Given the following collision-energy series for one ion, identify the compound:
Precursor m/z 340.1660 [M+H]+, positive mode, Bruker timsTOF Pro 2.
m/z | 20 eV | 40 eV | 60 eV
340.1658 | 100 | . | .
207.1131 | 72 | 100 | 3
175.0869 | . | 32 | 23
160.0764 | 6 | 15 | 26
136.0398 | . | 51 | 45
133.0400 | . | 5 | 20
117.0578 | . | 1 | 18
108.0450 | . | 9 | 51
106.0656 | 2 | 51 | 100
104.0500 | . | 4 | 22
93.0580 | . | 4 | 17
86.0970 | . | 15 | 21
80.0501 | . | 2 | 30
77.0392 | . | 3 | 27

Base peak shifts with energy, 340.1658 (C19H22N3O3+) first, then 106.0656 (C7H8N+) at the top of the ramp.
Q: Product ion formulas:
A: 207.1131 C11H15N2O2+; 175.0869 C10H11N2O+; 160.0764 C10H10NO+; 136.0398 C7H6NO2+; 133.0400 C7H5N2O+; 117.0578 C8H7N+; 108.0450 C6H6NO+; 106.0656 C7H8N+
Q: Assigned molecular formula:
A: C19H21N3O3
Q: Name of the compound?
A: 2-{[ethyl(2-oxo-1-phenylpyrrolidin-3-yl)amino]methyl}pyridine-3-carboxylic acid
Q: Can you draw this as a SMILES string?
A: CCN(Cc1ncccc1C(=O)O)C1CCN(c2ccccc2)C1=O
